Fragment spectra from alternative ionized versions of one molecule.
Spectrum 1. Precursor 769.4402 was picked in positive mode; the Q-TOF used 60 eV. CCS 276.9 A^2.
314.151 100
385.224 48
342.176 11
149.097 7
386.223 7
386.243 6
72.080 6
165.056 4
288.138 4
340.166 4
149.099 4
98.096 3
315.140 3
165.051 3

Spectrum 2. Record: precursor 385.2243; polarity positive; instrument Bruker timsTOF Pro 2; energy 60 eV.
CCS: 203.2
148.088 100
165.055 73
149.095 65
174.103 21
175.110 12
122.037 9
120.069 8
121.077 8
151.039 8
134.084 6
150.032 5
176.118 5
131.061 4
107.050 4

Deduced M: 384.2165 from 769.4402 as [2M+H]+, 384.2170 from 385.2243 as [M+H]+.
{"formula": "C21H28N4O3", "fragments": "from the [2M+H]+ precursor, 385.224 C21H29N4O3+, 340.166 C19H22N3O3+, 314.151 C17H20N3O3+, 165.056 C9H9O3+, 72.080 C4H10N+", "smiles": "CCN1CCN(c2cc(CNC(=O)c3ccc(OC)cc3OC)ccn2)CC1"}
